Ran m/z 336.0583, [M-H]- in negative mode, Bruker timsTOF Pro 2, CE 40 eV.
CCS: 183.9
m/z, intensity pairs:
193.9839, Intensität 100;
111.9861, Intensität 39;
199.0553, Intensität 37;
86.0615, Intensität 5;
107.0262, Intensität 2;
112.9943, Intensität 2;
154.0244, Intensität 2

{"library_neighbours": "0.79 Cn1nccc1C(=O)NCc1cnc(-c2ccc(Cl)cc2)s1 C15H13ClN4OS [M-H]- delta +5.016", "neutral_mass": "337.0652", "formula": "C15H16ClN3O2S", "fragments": "193.9839 C9H5ClNS-; 86.0615 C4H8NO-", "smiles": "O=C(NCc1cnc(-c2ccc(Cl)cc2)s1)N1CCOCC1", "name": "N-{[2-(4-chlorophenyl)-1,3-thiazol-5-yl]methyl}morpholine-4-carboxamide"}
